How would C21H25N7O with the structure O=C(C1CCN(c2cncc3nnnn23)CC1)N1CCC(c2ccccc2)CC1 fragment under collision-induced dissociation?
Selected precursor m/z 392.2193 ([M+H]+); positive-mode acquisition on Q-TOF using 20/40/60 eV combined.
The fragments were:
392.2201  15 [C21H26N7O+]; 364.2141  93; 322.1924  22; 256.1703  42 [C17H22NO+]; 203.0932  100; 175.0951  89; 162.1278  66 [C11H16N+]; 148.0865  36; 133.0753  46 [C8H9N2+]; 121.0515  14; 117.0696  16 [C9H9+]; 91.0550  21 [C7H7+]
